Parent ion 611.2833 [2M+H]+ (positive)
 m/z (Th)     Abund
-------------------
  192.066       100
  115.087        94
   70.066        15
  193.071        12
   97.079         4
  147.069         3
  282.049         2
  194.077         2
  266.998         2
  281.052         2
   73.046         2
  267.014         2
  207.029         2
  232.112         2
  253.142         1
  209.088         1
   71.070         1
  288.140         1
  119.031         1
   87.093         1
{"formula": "C15H19N3O4", "name": "2-hydroxy-N-(2-oxopiperidin-3-yl)-5-propanamidobenzamide", "smiles": "CCC(=O)Nc1ccc(O)c(C(=O)NC2CCCNC2=O)c1", "instrument": "Bruker timsTOF Pro 2", "collision_energy": "60 eV", "ccs": "232.9"}
